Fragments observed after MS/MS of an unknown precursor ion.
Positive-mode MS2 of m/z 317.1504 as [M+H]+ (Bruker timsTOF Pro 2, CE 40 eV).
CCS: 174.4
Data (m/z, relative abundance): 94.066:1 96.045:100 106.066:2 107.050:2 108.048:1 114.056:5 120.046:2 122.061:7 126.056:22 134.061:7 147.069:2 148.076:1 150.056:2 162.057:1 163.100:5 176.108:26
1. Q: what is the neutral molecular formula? C17H20N2O4
2. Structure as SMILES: CCC1CN(C(=O)COCc2cc(C)on2)c2ccccc2O1
